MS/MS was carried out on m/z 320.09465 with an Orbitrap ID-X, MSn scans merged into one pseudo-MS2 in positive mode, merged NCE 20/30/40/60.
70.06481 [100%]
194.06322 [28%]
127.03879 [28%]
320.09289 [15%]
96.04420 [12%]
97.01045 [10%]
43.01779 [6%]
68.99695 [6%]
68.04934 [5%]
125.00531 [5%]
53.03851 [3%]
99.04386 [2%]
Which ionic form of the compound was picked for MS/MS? [M+H]+
Q: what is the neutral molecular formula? C16H17NO4S
Main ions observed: 194.06322 C10H12NOS+, 127.03879 C6H7O3+, 70.06481 C4H8N+
Moieties: amide; pyrrolidine; thiophene
Putative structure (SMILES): Cc1cc(OC2CCN(C(=O)Cc3cccs3)C2)cc(=O)o1
